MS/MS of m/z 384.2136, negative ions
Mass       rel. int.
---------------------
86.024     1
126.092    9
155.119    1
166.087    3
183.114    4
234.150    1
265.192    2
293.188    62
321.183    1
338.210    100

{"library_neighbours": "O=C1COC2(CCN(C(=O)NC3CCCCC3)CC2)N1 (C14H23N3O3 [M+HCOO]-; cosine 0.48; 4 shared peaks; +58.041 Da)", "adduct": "[M+HCOO]-", "neutral_mass": "339.2158", "candidate_formulas": "C17H29N3O4 (-1.2 ppm), C14H30FN3O5 (-4.6 ppm), C15H28F3N3O2 (+6.0 ppm), C13H25N9O2 (+6.7 ppm), C13H33N5OS2 (+8.1 ppm); 23 CHNOPSFCl formulas within 10 ppm", "formula": "C17H29N3O4", "fragments": "338.210 C17H28N3O4-; 293.188 C16H25N2O3-; 183.114 C9H15N2O2-; 126.092 C7H12NO-", "smiles": "NC(=O)C(O)CNC(=O)C1CCC(NC(=O)CC2CCCC2)CC1", "instrument": "Bruker timsTOF Pro 2", "collision_energy": "20/40/60 eV combined", "ccs": "193.9"}
